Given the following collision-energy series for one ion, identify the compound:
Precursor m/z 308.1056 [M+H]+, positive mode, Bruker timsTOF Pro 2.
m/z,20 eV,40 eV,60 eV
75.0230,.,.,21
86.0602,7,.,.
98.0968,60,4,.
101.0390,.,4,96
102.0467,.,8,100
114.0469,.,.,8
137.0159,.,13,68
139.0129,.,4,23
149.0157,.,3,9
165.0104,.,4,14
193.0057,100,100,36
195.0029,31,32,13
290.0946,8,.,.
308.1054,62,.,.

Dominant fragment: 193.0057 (C10H6ClO2+) at low energy, 102.0467 (C8H6+) at high energy.
Proposed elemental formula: C16H18ClNO3. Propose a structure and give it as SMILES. CC1CN(C(=O)c2oc3c(Cl)cccc3c2C)CC(C)O1.
